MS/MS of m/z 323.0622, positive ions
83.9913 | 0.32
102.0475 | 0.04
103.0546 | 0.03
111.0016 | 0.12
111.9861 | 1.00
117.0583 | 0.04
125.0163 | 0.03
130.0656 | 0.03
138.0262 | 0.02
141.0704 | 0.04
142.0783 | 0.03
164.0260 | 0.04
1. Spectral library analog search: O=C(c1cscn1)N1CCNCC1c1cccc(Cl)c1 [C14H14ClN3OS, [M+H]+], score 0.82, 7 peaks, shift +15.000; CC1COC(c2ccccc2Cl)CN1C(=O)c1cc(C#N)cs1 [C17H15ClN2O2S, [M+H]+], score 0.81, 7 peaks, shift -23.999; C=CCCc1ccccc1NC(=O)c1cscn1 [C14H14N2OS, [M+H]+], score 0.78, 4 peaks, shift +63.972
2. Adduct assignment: [M+H]+
3. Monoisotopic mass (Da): 322.0543
4. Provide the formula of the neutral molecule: C15H15ClN2O2S
5. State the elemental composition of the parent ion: C15H16ClN2O2S+
6. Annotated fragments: 111.9861 C4H2NOS+, 111.0016 C4H3N2S+, 83.9913 C3H2NS+
7. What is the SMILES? CC1COC(c2cccc(Cl)c2)CN1C(=O)c1cscn1
8. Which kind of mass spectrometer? Bruker timsTOF Pro 2
9. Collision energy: 60 eV
10. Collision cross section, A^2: 163.8
